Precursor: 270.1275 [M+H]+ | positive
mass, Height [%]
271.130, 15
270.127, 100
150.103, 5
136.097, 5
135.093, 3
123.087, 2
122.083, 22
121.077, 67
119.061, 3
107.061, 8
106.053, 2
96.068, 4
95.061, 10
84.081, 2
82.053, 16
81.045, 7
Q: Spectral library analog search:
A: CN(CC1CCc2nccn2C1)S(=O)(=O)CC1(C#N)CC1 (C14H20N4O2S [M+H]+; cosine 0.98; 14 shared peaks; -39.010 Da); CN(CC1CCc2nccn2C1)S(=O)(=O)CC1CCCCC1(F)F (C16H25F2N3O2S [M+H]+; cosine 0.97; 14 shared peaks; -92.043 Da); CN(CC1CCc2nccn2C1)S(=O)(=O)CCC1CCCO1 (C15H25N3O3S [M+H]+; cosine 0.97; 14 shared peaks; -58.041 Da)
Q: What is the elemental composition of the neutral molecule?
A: C12H19N3O2S
Q: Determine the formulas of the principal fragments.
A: 121.077 C7H9N2+, 107.061 C6H7N2+, 95.061 C5H7N2+, 82.053 C4H6N2+, 81.045 C4H5N2+
Q: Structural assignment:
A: CN(CC1CCc2nccn2C1)S(=O)(=O)C1CC1
Q: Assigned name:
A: N-({5H,6H,7H,8H-imidazo[1,2-a]pyridin-6-yl}methyl)-N-methylcyclopropanesulfonamide
Q: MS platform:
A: Bruker timsTOF Pro 2
Q: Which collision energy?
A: stepped 20/40/60 eV
Q: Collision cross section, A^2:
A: 156.4
